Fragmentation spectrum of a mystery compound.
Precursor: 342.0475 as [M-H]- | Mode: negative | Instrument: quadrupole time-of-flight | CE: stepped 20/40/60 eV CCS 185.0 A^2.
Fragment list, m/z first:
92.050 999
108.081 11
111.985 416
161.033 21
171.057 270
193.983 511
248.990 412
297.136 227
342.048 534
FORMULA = C17H14ClN3OS
SMILES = c1(-c2ncc(CNC(=O)Cc3cccnc3)s2)ccc(Cl)cc1
